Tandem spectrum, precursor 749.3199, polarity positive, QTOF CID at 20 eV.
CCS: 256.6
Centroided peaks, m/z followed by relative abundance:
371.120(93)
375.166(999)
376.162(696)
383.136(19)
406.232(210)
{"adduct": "[2M+H]+", "formula": "C16H21F3N4O3"}
